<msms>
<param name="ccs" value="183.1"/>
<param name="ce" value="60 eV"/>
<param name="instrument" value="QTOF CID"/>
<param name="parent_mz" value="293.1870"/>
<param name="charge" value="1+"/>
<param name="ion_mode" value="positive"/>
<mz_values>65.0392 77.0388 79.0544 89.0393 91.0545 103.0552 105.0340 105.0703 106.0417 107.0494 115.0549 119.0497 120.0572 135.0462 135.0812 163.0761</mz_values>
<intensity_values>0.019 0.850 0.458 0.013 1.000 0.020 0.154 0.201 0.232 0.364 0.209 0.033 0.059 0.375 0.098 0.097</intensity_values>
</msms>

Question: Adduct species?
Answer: [M+H]+
Question: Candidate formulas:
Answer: C16H24N2O3 (+3.5 ppm), C13H28N2O3S (-8.0 ppm), C11H22F2N6O (-8.9 ppm); 14 CHNOPSFCl formulas within 10 ppm
Question: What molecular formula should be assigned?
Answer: C16H24N2O3
Question: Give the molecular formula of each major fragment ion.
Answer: 135.0462 C8H7O2+, 115.0549 C9H7+, 107.0494 C7H7O+, 106.0417 C7H6O+, 105.0703 C8H9+, 91.0545 C7H7+, 79.0544 C6H7+, 77.0388 C6H5+
Question: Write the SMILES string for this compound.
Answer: CCOc1cc(C(=O)NCC2CN(C)CCO2)ccc1C
